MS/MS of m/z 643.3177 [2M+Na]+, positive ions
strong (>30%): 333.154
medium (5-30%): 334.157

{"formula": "C14H22N4O4", "precursor_ion": "C28H44N8NaO8+", "instrument": "Bruker timsTOF Pro 2", "collision_energy": "stepped 20/40/60 eV", "ccs": "256.6"}
